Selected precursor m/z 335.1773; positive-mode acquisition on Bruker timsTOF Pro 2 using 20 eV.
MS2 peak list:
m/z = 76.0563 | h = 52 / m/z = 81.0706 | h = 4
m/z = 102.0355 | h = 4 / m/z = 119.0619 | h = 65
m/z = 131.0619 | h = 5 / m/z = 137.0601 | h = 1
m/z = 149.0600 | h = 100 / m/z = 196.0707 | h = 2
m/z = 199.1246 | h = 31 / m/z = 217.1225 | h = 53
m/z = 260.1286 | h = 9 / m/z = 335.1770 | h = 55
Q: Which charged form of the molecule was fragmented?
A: [M+H]+
Q: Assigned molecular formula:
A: C18H23FN2O3
Q: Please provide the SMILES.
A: O=C(NCC1(c2ccc3c(c2)OCCO3)CCCC1)N1CC(F)C1
